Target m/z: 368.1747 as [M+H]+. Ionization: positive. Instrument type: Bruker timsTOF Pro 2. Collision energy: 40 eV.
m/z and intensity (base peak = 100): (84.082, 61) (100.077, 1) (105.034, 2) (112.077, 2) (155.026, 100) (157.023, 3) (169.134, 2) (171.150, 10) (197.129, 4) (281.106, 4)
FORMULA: C18H26ClN3O3
SMILES: COc1ccc(CNC(=O)N2CCCC2CN2CCOCC2)cc1Cl
NAME: N-[(3-chloro-4-methoxyphenyl)methyl]-2-[(morpholin-4-yl)methyl]pyrrolidine-1-carboxamide
